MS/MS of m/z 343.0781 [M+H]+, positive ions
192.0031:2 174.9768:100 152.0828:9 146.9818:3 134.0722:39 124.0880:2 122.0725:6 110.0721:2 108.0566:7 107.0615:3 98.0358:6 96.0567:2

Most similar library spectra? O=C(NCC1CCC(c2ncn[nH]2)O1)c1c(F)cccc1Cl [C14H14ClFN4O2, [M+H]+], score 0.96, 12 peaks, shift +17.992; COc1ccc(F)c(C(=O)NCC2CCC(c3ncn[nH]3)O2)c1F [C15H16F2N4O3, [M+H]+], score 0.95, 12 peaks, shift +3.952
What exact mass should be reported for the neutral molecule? 342.0695
Candidate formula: C14H13ClF2N4O2
Assign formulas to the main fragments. 174.9768 C7H2ClF2O+, 146.9818 C6H2ClF2+
Give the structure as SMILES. O=C(NCC1CCC(c2ncn[nH]2)O1)c1c(F)ccc(F)c1Cl
Instrument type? Bruker timsTOF Pro 2
CE: 40 eV
CCS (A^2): 172.7
